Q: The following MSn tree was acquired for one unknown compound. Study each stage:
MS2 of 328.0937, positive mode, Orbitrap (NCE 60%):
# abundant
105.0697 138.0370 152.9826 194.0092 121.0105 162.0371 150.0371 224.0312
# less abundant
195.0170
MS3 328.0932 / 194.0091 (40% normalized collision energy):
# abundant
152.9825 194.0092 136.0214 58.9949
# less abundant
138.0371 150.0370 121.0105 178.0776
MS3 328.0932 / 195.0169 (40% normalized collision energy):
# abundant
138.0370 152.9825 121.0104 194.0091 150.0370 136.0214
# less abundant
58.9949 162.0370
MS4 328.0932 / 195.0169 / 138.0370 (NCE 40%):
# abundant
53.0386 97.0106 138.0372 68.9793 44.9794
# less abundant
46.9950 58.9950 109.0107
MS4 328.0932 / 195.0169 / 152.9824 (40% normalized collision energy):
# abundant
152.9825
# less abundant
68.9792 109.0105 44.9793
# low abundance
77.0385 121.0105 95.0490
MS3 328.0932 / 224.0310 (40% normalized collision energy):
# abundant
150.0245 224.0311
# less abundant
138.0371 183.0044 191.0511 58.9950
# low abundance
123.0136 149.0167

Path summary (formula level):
C17H18N3S2+, minus C8H8 gives C9H10N3S2+
1. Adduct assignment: [M+H]+
2. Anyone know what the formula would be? C17H17N3S2
3. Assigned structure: Cc1nc(C)c(-c2ccc(SCc3ccccc3C)nn2)s1
